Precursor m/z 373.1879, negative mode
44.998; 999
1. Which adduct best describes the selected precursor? [M+HCOO]-
2. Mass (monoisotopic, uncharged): 328.1899
3. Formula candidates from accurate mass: C14H29FO7 (-0.1 ppm), C18H24N4O2 (-0.7 ppm), C13H25ClN8 (+1.9 ppm), C12H30Cl2N6 (-3.7 ppm); 16 CHNOPSFCl formulas within 5 ppm
4. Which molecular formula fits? C18H24N4O2
5. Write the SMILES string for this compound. O=C(NCc1cnn2ccccc12)NC1CCOC2(CCCC2)C1
6. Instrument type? Orbitrap ID-X
7. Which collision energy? NCE 60
